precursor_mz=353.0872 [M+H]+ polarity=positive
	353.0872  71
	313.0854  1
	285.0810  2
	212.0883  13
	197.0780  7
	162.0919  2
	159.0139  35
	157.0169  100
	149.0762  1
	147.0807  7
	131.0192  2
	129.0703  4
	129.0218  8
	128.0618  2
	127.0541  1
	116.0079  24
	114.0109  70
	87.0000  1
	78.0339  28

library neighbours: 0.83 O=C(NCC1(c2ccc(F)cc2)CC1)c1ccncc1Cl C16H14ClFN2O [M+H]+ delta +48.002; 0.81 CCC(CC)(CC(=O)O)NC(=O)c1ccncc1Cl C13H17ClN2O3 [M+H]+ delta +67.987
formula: C17H15ClF2N2O2
fragments: 212.0883 C11H12F2NO+, 197.0780 C11H11F2O+, 157.0169 C6H6ClN2O+, 147.0807 C10H11O+, 129.0703 C10H9+, 129.0218 C5H6ClN2+, 114.0109 C5H5ClN+, 78.0339 C5H4N+
smiles: O=C(NC1CCCc2cc(OC(F)F)ccc21)c1ccncc1Cl
instrument: Bruker timsTOF Pro 2
collision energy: stepped 20/40/60 eV
ccs: 184.2
